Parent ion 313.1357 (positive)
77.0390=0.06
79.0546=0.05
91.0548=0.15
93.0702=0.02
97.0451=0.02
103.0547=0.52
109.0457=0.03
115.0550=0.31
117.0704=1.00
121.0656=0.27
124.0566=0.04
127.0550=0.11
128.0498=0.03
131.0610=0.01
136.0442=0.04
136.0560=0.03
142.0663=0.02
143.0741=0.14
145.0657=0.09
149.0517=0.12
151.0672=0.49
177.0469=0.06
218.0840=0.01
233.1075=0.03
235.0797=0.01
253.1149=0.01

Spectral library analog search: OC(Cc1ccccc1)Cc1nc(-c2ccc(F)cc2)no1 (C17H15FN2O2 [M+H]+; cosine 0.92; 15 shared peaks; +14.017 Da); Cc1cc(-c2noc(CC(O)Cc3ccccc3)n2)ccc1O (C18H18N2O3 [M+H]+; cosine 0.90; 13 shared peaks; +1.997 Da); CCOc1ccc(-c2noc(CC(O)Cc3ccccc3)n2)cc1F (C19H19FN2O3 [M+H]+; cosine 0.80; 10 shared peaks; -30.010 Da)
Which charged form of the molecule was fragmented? [M+H]+
Possible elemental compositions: C20H21ClO (+1.1 ppm), C18H17FN2O2 (+3.3 ppm), C15H21ClF4 (+5.2 ppm), C14H26Cl2O3 (+8.1 ppm), C23H17F (-9.6 ppm); 42 CHNOPSFCl formulas within 10 ppm
Assigned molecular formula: C18H17FN2O2
Class-specific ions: 109.0457 = fluorobenzyl, 77.0390 = phenyl
Can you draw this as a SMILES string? Cc1ccc(-c2noc(CC(O)Cc3ccccc3)n2)c(F)c1
Any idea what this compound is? 1-[3-(2-fluoro-4-methylphenyl)-1,2,4-oxadiazol-5-yl]-3-phenylpropan-2-ol
Which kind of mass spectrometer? Bruker timsTOF Pro 2
Which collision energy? 40 eV
Collision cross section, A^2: 166.5
